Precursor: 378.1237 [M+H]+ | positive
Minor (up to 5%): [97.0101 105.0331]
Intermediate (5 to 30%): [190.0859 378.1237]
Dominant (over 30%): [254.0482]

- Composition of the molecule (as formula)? C16H19N5O4S
- Fragment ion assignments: 254.0482 C11H12NO4S+, 97.0101 C5H5S+
- Moieties: amide; sulfonamide; benzene ring; morpholine
- Structure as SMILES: S(=O)(=O)(c1ccc(C(=O)N2CC(n3nccn3)C2)cc1)N1CCOCC1
- MS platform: Orbitrap ID-X
- Collision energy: 30% (normalized)
